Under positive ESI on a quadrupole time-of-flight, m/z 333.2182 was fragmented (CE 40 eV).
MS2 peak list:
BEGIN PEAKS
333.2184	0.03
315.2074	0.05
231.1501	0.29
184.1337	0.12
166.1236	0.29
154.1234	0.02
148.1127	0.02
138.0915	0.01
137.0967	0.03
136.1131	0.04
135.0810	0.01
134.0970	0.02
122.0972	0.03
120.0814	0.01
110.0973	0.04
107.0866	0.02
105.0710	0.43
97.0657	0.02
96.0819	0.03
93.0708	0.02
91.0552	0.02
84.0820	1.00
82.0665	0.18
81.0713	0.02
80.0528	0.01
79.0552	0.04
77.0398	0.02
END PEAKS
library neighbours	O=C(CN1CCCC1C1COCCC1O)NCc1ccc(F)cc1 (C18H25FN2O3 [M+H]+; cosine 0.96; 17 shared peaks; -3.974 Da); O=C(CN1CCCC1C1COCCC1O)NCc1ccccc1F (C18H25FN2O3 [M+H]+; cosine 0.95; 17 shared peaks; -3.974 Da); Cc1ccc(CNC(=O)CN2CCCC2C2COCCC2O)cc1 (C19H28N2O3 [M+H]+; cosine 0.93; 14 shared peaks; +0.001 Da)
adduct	[M+H]+
neutral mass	332.2100
formula	C19H28N2O3
precursor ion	C19H29N2O3+
groups	amide, alcohol, tertiary amine, benzene ring, pyrrolidine
smiles	Cc1cccc(CNC(=O)CN2CCCC2C2COCCC2O)c1
